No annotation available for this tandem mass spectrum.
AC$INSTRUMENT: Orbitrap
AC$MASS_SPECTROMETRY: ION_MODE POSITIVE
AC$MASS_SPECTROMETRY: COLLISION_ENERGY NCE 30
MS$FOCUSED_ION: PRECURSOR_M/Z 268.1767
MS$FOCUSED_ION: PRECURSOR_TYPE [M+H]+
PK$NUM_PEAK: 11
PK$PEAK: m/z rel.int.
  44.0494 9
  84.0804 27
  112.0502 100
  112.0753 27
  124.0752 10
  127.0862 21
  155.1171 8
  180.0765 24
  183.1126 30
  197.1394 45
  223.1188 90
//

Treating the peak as [M+H]+ leaves a neutral of 268.1767 - 1.0073 = 267.1694 Da.
At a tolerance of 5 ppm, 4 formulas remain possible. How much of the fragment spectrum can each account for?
C12H21N5O2 -0.4 ppm, 100%
C7H22ClN9 +2.8 ppm, 46%
C9H22FN5O3 -4.7 ppm, 32%
Peak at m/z 112.0502: consistent with C4H6N3O+ from C12H21N5O2, impossible for C7H22ClN9.
Preferred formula C12H21N5O2 -- -0.4 ppm, RDBE 5, strongest fragment support.
Fragment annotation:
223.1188 C10H15N4O2+, loss of dimethylamine or ethylamine (C2H7N)
197.1394 C9H17N4O+, loss of C3H5NO
180.0765 C8H10N3O2+, loss of C4H12N2
127.0862 C6H11N2O+, loss of C6H11N3O
124.0752 C7H10NO+, loss of C5H12N4O
112.0753 C6H10NO+, loss of C6H12N4O
112.0502 C4H6N3O+, loss of C8H16N2O
84.0804 C5H10N+, loss of C7H12N4O2; tetrahydropyridinium (piperidine type)
44.0494 C2H6N+, loss of C10H16N4O2
Fragment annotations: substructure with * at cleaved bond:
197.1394 *N1CCCC(c2nc(N(C)C)no2)C1
180.0765 *C(=O)N1CCCC(c2nc(*)no2)C1
112.0753 *C(=O)N1CCCC(*)C1
112.0502 *c1nc(N(C)C)no1
The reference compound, CCNC(=O)N1CCCC(c2nc(N(C)C)no2)C1, has the formula C12H21N5O2.
